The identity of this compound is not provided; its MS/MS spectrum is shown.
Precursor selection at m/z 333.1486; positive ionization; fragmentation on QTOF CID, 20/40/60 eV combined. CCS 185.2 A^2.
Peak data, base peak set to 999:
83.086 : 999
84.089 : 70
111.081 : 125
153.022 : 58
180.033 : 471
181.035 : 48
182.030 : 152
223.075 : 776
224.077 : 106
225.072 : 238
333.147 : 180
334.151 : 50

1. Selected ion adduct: [M+H]+
2. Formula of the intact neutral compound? C17H21ClN4O
3. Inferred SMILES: N#Cc1cnc(N2CCN(C(=O)C3CCCCC3)CC2)c(Cl)c1
